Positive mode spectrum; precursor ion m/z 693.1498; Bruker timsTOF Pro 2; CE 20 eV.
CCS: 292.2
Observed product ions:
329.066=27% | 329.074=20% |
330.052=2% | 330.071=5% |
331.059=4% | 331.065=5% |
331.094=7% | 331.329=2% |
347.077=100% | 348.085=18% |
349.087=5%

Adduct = [2M+H]+
Formula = C17H15ClN2O4
Rdbe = 11
